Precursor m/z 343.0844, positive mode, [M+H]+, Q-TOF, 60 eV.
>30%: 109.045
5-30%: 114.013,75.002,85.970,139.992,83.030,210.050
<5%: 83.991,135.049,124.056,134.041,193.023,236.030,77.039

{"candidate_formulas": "C12H16F2O9 (+2.6 ppm), C14H13F3N4OS (+2.7 ppm), C13H17F3O5S (+6.6 ppm); 103 CHNOPSFCl formulas within 10 ppm", "formula": "C14H13F3N4OS", "fragments": "139.992 C4H2N3OS+, 109.045 C7H6F+", "diagnostic_ions": "109.045 = fluorobenzyl", "rdbe": "9", "name": "3-[1-(difluoromethyl)cyclopropyl]-1-{5-[(2-fluorophenyl)methyl]-1,3,4-thiadiazol-2-yl}urea", "smiles": "c1(Cc2nnc(NC(=O)NC3(C(F)F)CC3)s2)ccccc1F"}
